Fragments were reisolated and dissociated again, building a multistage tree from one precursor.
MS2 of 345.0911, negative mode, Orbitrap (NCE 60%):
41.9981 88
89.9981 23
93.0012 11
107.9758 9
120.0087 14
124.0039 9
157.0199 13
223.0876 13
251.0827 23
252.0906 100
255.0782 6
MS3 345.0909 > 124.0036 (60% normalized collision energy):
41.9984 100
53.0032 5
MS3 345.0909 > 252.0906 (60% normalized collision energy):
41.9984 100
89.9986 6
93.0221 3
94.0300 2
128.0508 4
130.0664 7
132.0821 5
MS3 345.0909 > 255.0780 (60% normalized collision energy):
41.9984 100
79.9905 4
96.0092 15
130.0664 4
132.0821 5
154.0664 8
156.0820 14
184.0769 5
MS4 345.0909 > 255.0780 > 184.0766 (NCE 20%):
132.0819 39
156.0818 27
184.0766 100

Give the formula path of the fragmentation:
C17H17N2O4S- -(C2H5O2S)-> C15H12N2O2-
1. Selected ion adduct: [M-H]-
2. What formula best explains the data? C17H18N2O4S
3. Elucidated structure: CCS(=O)(=O)c1c[nH]c(=O)c(C(=O)N2CCCc3ccccc32)c1
